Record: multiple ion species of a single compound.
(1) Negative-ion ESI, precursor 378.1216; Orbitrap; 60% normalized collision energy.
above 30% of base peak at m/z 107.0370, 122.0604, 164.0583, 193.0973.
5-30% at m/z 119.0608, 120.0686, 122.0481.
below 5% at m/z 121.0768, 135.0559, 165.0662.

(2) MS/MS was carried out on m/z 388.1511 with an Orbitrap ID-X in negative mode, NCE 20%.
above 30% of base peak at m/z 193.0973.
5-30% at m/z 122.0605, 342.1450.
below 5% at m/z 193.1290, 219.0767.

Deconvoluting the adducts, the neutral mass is 343.1522 from 378.1216 as [M+Cl]-; 343.1529 from 388.1511 as [M+HCOO]-.
{"formula": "C18H21N3O4", "fragments": "from the [M+HCOO]- precursor, 342.1450 C18H20N3O4-, 122.0605 C7H8NO-", "smiles": "CCOC(=O)c1cc(NC(=O)Nc2cccc(OC)c2)c(C)nc1C"}
